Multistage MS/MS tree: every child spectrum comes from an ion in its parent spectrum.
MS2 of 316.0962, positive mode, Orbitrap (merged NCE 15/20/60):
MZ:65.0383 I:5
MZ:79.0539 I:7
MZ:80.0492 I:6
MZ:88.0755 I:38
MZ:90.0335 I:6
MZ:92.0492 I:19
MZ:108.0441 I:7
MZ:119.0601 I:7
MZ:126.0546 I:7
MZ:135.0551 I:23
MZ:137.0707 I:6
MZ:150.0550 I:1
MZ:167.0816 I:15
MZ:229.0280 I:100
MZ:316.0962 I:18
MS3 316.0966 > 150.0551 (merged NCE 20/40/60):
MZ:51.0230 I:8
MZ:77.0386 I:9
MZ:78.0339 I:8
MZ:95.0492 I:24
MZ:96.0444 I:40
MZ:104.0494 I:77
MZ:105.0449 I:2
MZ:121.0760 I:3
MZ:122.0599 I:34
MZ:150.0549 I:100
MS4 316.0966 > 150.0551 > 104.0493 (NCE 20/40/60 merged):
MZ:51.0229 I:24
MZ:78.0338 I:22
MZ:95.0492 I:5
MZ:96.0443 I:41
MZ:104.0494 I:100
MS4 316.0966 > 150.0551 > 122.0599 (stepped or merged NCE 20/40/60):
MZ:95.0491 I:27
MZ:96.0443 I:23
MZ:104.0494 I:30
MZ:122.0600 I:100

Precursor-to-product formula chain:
C12H18N3O5S+ -(C4H10N2O3S)-> C8H8NO2+ -(CH2O2)-> C7H6N+
C12H18N3O5S+ -(C4H10N2O3S)-> C8H8NO2+ -(CO)-> C7H8NO+
Adduct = [M+H]+
Formula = C12H17N3O5S
Smiles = O=C(O)c1cccc(CCNS(=O)(=O)N2CCOCC2)n1
